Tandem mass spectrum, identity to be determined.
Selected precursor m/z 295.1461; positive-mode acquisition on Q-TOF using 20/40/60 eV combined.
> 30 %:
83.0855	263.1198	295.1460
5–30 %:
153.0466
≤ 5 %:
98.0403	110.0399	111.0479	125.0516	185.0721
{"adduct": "[M+H]+", "neutral_mass": "294.1380", "precursor_ion": "C15H20FN2O3+", "fragments": "263.1198 C14H16FN2O2+; 153.0466 C7H6FN2O+; 83.0855 C6H11+", "neutral_losses": "CH4O (methanol) to 263.1198", "formula": "C15H19FN2O3", "rdbe": "7", "groups": "amide, methoxy, carbamate, benzene ring, aryl fluoride", "smiles": "COC(=O)Nc1cc(NC(=O)C2(C)CCCC2)ccc1F"}
